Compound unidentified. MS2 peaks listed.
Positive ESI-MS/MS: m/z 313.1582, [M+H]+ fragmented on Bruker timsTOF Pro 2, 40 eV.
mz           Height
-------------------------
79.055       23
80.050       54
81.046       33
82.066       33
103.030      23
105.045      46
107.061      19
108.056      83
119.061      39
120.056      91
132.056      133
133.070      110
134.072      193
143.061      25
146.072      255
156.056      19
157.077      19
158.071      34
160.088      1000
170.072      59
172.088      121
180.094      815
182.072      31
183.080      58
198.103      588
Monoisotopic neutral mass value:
312.1499
Which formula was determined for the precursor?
C16H18FN6+
Main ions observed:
198.103 C12H12N3+, 180.094 C9H11FN3+, 160.088 C9H10N3+, 146.072 C8H8N3+, 134.072 C7H8N3+
Any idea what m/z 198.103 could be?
C12H12N3+
If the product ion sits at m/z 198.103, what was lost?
C4H6FN3
Assigned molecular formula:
C16H17FN6
What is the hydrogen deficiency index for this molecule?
11
functional_groups:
aniline nitrogen; nitrile; pyridine; pyrrolidine
Structure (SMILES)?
n1ncccc1N1CC(F)CC1CN(C)c1ccc(C#N)cn1
